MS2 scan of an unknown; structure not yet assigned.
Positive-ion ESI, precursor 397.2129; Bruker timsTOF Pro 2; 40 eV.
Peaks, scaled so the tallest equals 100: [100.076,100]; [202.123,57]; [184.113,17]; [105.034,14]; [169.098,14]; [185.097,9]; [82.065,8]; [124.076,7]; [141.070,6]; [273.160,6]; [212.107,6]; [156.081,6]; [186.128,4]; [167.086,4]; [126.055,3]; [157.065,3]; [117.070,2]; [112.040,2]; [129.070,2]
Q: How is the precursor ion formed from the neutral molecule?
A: [M+H]+
Q: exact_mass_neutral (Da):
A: 396.2049
Q: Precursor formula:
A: C23H29N2O4+
Q: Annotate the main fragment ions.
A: 202.123 C13H16NO+; 184.113 C13H14N+; 100.076 C5H10NO+
Q: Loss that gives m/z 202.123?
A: C10H13NO3
Q: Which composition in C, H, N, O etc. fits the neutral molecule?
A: C23H28N2O4
Q: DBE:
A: 11
Q: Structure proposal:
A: COc1ccc(OCCNC(=O)N2CCCC3OC(c4ccccc4)CC32)cc1
